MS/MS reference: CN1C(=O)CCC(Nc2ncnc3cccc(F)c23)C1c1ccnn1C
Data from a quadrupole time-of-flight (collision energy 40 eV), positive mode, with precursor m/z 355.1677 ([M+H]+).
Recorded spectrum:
95.061 (rel. 138) / 133.077 (rel. 243)
135.093 (rel. 127) / 138.103 (rel. 537)
151.087 (rel. 121) / 161.072 (rel. 306)
164.064 (rel. 999) / 164.119 (rel. 656)
192.114 (rel. 743) / 223.099 (rel. 188)
243.105 (rel. 204) / 279.105 (rel. 426)
280.103 (rel. 110) / 281.114 (rel. 127)
282.115 (rel. 559) / 296.132 (rel. 570)
297.120 (rel. 414) / 304.120 (rel. 112)
307.101 (rel. 209) / 324.126 (rel. 274)
